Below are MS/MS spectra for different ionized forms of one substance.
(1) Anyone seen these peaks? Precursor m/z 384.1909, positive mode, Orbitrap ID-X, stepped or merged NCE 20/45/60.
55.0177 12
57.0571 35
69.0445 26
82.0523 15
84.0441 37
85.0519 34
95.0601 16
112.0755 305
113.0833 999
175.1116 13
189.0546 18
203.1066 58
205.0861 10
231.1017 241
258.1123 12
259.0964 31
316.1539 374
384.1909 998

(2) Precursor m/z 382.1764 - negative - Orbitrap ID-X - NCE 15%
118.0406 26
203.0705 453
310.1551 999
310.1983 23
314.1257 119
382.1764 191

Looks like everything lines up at 383.1836 from 384.1909 as [M+H]+; 383.1837 from 382.1764 as [M-H]- neutral.
- Neutral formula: C21H25N3O4
- What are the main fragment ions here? from the [M-H]- precursor, 310.1551 C18H20N3O2-; 203.0705 C12H11O3-
- Canonical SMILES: CCCc1cc(=O)oc2cc(OC(C)C(=O)NCCCn3ccnc3)ccc12
